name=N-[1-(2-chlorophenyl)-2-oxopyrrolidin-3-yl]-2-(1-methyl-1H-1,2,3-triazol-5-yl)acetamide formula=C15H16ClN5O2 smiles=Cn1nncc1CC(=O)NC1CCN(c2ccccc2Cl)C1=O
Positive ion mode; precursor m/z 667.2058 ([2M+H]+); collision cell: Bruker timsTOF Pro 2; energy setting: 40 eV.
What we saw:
Product m/z	norm. int.	annotation
96.045	73	C5H6NO+
139.087	153
140.026	44	C7H7ClN+
306.101	932
334.107	1000	C15H17ClN5O2+
